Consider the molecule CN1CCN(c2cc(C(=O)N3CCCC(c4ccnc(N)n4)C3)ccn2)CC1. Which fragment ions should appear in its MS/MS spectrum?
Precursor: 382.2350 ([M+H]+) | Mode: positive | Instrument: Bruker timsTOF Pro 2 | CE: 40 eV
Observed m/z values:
119.061:34[C7H7N2+] 121.077:40[C7H9N2+] 149.072:73[C8H9N2O+] 162.103:54[C9H12N3+] 188.119:23[C11H14N3+] 204.114:50[C11H14N3O+] 325.179:999[C17H21N6O+] 351.194:70[C19H23N6O+] 382.238:31[C20H28N7O+]
Collision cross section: 188.8
